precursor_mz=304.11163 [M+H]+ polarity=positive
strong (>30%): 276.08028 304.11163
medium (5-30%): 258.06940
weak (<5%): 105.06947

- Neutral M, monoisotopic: 303.1041
- MolecularFormula: C15H17N3O2S
- Assigned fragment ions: 276.08028 C13H14N3O2S+; 258.06940 C13H12N3OS+
- Which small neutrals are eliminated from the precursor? C2H4 (ethylene) to 276.08028; C2H6O (ethanol) to 258.06940
- SMILES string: CCOC(=O)c1cnc(SC)nc1Nc1ccccc1C
- Which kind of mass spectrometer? Orbitrap ID-X
- CE: 20% (normalized)
